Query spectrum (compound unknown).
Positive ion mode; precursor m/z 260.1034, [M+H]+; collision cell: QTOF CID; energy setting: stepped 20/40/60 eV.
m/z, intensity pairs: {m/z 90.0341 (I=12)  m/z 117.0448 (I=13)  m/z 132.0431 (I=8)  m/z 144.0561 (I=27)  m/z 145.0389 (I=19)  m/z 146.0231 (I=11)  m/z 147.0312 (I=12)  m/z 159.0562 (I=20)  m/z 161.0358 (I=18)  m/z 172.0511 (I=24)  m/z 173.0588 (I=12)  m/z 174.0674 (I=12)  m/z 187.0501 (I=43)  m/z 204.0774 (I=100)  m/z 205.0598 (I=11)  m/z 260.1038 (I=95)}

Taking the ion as [M+H]+, the neutral mass is 260.1034 - 1.0073 = 259.0961 Da.
Accurate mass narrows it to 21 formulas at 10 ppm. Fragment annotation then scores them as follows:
C13H13N3O3 +1.7 ppm, 100%
C11H18NO4P -4.7 ppm, 75%
C8H14ClN7O +5.0 ppm, 81%
C7H14N7O2P +5.7 ppm, 100%
Rather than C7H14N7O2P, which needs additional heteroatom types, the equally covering C13H13N3O3 is selected (+1.7 ppm, RDBE 9).
Fragment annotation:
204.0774 C10H10N3O2+, loss of C3H4O
187.0501 C10H7N2O2+, loss of C3H7NO
172.0511 C9H6N3O+, loss of C4H8O2
159.0562 C9H7N2O+, loss of C4H7NO2
90.0341 C6H4N+, loss of C7H10N2O3
Matched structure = 4-[(5-ethyl-1,2,4-oxadiazol-3-yl)methoxy]-3-methoxybenzonitrile, C13H13N3O3, CCc1nc(COc2ccc(C#N)cc2OC)no1
